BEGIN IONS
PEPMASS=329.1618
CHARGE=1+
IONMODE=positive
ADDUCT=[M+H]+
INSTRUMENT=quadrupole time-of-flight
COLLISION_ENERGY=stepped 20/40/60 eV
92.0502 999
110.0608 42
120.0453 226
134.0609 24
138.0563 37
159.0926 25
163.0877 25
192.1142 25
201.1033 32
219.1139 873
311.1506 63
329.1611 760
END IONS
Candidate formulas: C17H20N4O3 (+3.0 ppm), C17H20F4N2 (-5.3 ppm), C17H23ClF2N2 (+8.4 ppm), C22H20N2O (-9.3 ppm); 42 CHNOPSFCl formulas within 10 ppm
Identify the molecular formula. C17H20N4O3
Anyone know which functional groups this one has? amide, pyridine, morpholine
Structure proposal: C1COC(C)C(c2nc(C3CC3)no2)N1C(=O)c1cccc(C)n1
